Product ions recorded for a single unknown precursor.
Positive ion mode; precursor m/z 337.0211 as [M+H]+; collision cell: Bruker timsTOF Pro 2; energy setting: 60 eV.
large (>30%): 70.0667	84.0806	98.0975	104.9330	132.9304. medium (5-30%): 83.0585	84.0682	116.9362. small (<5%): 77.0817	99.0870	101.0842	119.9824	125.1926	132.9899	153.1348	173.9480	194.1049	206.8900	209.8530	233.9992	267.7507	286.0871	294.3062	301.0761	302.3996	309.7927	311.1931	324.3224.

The [M+H]+ assignment implies a neutral mass of 337.0211 - 1.0073 = 336.0138 Da.
Elemental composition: C11H17BrN2O3S, -1.5 ppm, RDBE 4.
Reading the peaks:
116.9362 C3H2Br+, loss of C8H16N2O3S
98.0975 C6H12N+, loss of C5H6BrNO3S
84.0806 C5H10N+, loss of C6H8BrNO3S; tetrahydropyridinium (piperidine type)
84.0682 C4H8N2+, loss of C7H10BrO3S
70.0667 C4H8N+, loss of C7H10BrNO3S
Fragment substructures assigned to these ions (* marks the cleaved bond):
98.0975 *C1CCCN(C)C1
Compound: C1CCN(C)CC1N(C)S(=O)(=O)c1ccc(Br)o1; Formula: C11H17BrN2O3S
